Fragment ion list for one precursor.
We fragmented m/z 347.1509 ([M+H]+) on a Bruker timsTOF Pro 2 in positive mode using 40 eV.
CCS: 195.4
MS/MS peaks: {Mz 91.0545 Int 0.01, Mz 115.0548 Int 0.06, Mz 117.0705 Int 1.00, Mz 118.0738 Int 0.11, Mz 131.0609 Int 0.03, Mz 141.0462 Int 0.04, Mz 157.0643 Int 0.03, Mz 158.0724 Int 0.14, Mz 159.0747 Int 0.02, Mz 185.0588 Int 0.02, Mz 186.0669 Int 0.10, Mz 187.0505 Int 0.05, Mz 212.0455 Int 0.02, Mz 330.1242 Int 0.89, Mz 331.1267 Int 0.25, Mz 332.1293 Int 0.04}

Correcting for [M+H]+, the parent compound comes out at 347.1509 - 1.0073 = 346.1436 Da.
My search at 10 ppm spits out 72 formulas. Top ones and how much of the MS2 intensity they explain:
C11H20FN8O2P +1.6 ppm, 88%
C20H18N4O2 +1.9 ppm, 90%
C10H16F2N10O2 +3.0 ppm, 88%
Final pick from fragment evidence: C20H18N4O2, at +1.9 ppm, RDBE 14.
The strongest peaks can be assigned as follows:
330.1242 C20H16N3O2+, loss of ammonia (H3N)
186.0669 C10H8N3O+, loss of C10H11NO
158.0724 C9H8N3+, loss of C11H11NO2
117.0705 C9H9+, loss of C11H10N4O2
115.0548 C9H7+, loss of C11H12N4O2
Possible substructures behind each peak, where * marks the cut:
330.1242 *C(=O)c1ccn(-c2ccc(NC(=O)C3CCc4ccccc43)cc2)n1
186.0669 *c1ccc(-n2ccc(C(N)=O)n2)cc1
158.0724 *Nc1ccc(-n2ccc(*)n2)cc1
117.0705 *C1CCc2ccccc21
Identified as NC(=O)c1ccn(-c2ccc(NC(=O)C3CCc4ccccc43)cc2)n1 (molecular formula C20H18N4O2).
